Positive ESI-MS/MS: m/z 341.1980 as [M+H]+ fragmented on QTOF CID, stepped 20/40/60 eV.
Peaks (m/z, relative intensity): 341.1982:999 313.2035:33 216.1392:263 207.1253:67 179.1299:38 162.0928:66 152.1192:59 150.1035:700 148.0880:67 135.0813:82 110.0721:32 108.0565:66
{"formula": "C19H24N4O2", "smiles": "COc1ccc2c(c1)CN(C1CCCN(c3cnn(C)c3)C1=O)CC2"}
